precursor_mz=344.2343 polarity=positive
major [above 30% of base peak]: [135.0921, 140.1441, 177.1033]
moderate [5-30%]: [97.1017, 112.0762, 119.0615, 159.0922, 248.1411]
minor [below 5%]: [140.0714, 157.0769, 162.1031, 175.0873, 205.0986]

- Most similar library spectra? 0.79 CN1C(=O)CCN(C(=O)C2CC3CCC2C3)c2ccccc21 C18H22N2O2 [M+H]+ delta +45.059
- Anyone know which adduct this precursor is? [M+H]+
- Predicted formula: C20H29N3O2
- Write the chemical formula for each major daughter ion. 177.1033 C10H13N2O+, 159.0922 C10H11N2+, 140.1441 C9H18N+, 135.0921 C8H11N2+, 97.1017 C7H13+
- Proposed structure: CC1CCC(N(C)CC(=O)N2c3ccccc3NC(=O)CC2C)CC1
- What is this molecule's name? 4-methyl-5-{2-[methyl(4-methylcyclohexyl)amino]acetyl}-2,3,4,5-tetrahydro-1H-1,5-benzodiazepin-2-one
- MS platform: Bruker timsTOF Pro 2
- Collision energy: 40 eV
- CCS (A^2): 184.4
